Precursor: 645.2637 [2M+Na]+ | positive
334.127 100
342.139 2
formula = C15H21NO6
instrument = Bruker timsTOF Pro 2
collision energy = 20/40/60 eV combined
ccs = 232.2
